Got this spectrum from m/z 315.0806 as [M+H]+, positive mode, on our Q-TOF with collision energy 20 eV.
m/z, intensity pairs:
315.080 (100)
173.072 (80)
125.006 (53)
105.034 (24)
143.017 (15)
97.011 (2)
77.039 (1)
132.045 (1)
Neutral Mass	314.0725
Precursor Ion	C16H15N2O3S+
Fragments	173.072 C10H9N2O+, 143.017 C6H7O2S+, 125.006 C6H5OS+
Formula	C16H14N2O3S
Smiles	CC(c1noc(-c2ccccc2)n1)S(=O)(=O)c1ccccc1
Name	3-[1-(benzenesulfonyl)ethyl]-5-phenyl-1,2,4-oxadiazole
